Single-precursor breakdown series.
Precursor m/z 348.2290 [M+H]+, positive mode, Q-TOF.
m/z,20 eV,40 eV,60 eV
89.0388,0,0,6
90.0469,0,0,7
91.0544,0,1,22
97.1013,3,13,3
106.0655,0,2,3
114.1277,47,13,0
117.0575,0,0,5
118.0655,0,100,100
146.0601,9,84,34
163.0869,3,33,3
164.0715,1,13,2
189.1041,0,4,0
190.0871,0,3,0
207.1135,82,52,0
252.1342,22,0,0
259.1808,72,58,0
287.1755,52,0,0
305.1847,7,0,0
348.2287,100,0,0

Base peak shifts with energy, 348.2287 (C19H30N3O3+) first, then 118.0655 (C8H8N+) at the top of the ramp.
Assigned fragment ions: 287.1755 C17H23N2O2+; 259.1808 C16H23N2O+; 252.1342 C12H18N3O3+; 207.1135 C11H15N2O2+; 163.0869 C9H11N2O+; 146.0601 C9H8NO+; 118.0655 C8H8N+; 114.1277 C7H16N+
Provide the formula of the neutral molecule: C19H29N3O3
Compound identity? 2-[(4-{[(2-hydroxyethyl)carbamoyl]methyl}phenyl)amino]-N-(4-methylcyclohexyl)acetamide
Canonical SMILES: CC1CCC(NC(=O)CNc2ccc(CC(=O)NCCO)cc2)CC1
